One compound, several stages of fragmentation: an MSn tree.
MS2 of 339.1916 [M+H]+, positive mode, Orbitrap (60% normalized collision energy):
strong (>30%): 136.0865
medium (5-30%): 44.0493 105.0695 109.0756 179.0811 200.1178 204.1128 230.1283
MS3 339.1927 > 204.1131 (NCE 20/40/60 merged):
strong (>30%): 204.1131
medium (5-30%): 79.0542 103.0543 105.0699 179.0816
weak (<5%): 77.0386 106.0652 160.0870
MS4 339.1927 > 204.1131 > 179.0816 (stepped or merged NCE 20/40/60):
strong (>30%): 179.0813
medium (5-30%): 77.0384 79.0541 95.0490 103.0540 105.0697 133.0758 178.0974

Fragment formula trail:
C18H23N6O+ -(C7H9N3)-> C11H14N3O+
Formula	C18H22N6O
Smiles	c1(C(=O)N2CCN(c3ncncc3C)CC2)cc2c(nn1)CCCC2
